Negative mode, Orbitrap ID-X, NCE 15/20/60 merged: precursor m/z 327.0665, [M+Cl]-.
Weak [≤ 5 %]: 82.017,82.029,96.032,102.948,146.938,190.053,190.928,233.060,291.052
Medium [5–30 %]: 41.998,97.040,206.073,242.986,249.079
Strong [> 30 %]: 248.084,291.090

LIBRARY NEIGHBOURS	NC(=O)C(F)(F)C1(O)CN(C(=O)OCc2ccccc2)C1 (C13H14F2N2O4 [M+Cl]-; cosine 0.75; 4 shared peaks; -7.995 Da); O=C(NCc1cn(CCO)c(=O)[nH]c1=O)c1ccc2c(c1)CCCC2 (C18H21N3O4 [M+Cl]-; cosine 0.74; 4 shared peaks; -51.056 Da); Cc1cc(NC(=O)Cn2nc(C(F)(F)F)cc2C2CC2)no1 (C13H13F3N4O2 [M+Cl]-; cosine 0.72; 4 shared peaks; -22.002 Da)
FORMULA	C13H13FN4O3
PRECURSOR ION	C13H13ClFN4O3-
FRAGMENTS	291.090 C13H12FN4O3-, 249.079 C11H10FN4O2-, 248.084 C12H11FN3O2-, 206.073 C10H9FN3O-, 97.040 C4H5N2O-, 41.998 CNO-
SMILES	Cc1cc(NC(=O)CNc2ccc(F)c(C(N)=O)c2)no1
